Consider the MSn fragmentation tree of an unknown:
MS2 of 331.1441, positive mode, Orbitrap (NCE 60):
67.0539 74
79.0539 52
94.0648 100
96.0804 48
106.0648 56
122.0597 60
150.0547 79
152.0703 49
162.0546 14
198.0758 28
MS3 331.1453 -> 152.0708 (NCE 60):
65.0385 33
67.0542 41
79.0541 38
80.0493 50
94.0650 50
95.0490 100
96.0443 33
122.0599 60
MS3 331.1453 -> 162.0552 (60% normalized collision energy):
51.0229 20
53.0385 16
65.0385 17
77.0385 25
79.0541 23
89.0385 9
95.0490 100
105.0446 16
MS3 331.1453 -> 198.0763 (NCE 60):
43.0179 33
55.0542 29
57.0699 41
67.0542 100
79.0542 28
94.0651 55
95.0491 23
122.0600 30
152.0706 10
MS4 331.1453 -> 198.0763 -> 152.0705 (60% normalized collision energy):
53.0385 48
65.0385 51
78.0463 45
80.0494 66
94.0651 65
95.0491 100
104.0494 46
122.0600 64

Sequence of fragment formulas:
C18H20FN2O3+ -(C10H10FNO)-> C8H10NO2+
C18H20FN2O3+ -(C9H12FNO)-> C9H8NO2+
Adduct	[M+H]+
Formula	C18H19FN2O3
Smiles	O=C(c1coc(C2CCOCC2)n1)N1CCCc2ccc(F)cc21
